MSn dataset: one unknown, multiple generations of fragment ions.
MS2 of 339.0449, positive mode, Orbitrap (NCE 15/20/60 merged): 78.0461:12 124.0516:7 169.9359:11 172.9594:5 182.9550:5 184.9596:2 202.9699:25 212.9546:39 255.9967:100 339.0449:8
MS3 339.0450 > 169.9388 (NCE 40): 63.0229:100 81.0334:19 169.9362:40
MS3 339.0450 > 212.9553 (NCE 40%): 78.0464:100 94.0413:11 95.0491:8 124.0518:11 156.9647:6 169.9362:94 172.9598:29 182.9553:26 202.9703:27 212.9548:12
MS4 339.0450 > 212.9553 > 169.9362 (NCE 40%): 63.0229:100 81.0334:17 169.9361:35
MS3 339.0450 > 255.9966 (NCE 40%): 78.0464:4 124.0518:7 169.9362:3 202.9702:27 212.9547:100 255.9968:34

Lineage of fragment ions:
C13H16BrN4O2+ -(C5H10N4)-> C8H6BrO2+ -(C2H3O)-> C6H3BrO+
C13H16BrN4O2+ -(C3H5N3)-> C10H11BrNO2+
1. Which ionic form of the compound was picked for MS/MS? [M+H]+
2. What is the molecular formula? C13H15BrN4O2
3. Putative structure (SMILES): COc1cc(Br)cc(C(=O)NCCn2cnnc2C)c1
